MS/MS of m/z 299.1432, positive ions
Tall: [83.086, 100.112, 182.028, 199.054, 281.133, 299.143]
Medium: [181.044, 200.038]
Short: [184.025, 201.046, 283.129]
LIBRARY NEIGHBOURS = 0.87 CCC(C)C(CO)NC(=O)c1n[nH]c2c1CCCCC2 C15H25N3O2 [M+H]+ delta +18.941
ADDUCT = [M+H]+
CANDIDATE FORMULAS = C14H20ClFN4 (-0.4 ppm), C14H22N2O3S (+2.7 ppm), C8H23N6O2PS (+6.2 ppm); 30 CHNOPSFCl formulas within 10 ppm
FORMULA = C14H22N2O3S
FRAGMENTS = 281.133 C14H21N2O2S+, 199.054 C8H11N2O2S+, 182.028 C8H8NO2S+, 100.112 C6H14N+, 83.086 C6H11+
GROUPS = amide, alcohol, thiazole
SMILES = CC(C)CC(CO)NC(=O)c1csc(C2CCCO2)n1
INSTRUMENT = Bruker timsTOF Pro 2
COLLISION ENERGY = 20 eV
CCS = 172.0
